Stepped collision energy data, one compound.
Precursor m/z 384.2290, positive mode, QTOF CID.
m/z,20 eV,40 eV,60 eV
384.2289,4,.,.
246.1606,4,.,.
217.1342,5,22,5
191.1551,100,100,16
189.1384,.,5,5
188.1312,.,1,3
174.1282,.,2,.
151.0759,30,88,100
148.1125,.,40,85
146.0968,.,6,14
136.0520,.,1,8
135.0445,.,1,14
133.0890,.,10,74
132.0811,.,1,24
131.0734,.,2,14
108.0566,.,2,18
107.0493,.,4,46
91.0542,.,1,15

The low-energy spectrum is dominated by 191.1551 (C12H19N2+), the high-energy spectrum by 151.0759 (C9H11O2+).
{"adduct": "[M+H]+", "fragments": "217.1342 C13H17N2O+; 191.1551 C12H19N2+; 151.0759 C9H11O2+; 148.1125 C10H14N+; 146.0968 C10H12N+; 135.0445 C8H7O2+; 133.0890 C9H11N+; 132.0811 C9H10N+", "formula": "C22H29N3O3", "smiles": "COc1ccc(CNC(=O)N2CCN(c3cccc(C)c3C)CC2)cc1OC", "name": "N-[(3,4-dimethoxyphenyl)methyl]-4-(2,3-dimethylphenyl)piperazine-1-carboxamide"}
